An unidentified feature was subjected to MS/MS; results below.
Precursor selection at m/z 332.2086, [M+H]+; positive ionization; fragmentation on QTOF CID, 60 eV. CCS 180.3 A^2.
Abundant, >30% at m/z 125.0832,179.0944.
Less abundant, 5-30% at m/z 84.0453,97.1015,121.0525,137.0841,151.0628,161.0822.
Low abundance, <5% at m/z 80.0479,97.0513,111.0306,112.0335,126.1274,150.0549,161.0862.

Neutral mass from [M+H]+: 332.2086 - 1.0073 = 331.2013 Da.
Mass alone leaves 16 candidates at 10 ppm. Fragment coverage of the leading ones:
C17H25N5O2 +1.5 ppm, 95%
C14H26FN5O3 -1.9 ppm, 74%
C15H24F3N5 +8.9 ppm, 92%
C12H23F2N9 -9.4 ppm, 91%
C17H30FNO2S +9.6 ppm, 95%
Equal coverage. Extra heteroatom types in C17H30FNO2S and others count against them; C17H25N5O2 stands (+1.5 ppm, RDBE 8).
Fragment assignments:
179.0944 C8H11N4O+, loss of C9H15NO
151.0628 C6H7N4O+, loss of C11H19NO
137.0841 C6H9N4+, loss of C11H17NO2
125.0832 C5H9N4+, loss of C12H17NO2
121.0525 C5H5N4+, loss of C12H21NO2
111.0306 C3H3N4O+, loss of C14H23NO
97.1015 C7H13+, loss of C10H13N5O2
97.0513 C3H5N4+, loss of C14H21NO2
84.0453 C4H6NO+, loss of C13H20N4O
Fragment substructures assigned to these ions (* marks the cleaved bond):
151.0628 *C(=O)Nc1nncn1C1CC1
125.0832 *Nc1nncn1C1CC1
121.0525 *Nc1nncn1C1CC1
111.0306 *C(=O)Nc1nncn1*
Verdict: CC1CCC(N2CC(C(=O)Nc3nncn3C3CC3)CC2=O)CC1 (formula C17H25N5O2).
